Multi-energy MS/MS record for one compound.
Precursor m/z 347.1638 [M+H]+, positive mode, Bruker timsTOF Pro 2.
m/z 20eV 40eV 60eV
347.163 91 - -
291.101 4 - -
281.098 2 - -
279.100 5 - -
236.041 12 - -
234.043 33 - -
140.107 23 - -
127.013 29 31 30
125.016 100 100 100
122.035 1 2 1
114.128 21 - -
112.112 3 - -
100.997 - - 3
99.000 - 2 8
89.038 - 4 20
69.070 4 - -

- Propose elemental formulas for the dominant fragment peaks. 234.043 C11H9ClN3O+; 140.107 C8H14NO+; 125.016 C7H6Cl+; 114.128 C7H16N+; 89.038 C7H5+
- Empirical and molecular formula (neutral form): C18H23ClN4O
- Give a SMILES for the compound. CCN(CCC1CC1)C(=O)Nc1cnn(Cc2ccc(Cl)cc2)c1
- What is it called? 1-{1-[(4-chlorophenyl)methyl]-1H-pyrazol-4-yl}-3-(2-cyclopropylethyl)-3-ethylurea
